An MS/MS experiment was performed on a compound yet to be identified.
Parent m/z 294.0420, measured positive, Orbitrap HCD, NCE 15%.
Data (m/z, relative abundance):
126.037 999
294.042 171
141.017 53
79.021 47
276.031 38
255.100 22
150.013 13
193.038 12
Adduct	[M+H-H2O]+
Formula	C14H14FNO2S2
Smiles	O=C(CSc1ccc(F)cc1)NCC(O)c1ccsc1
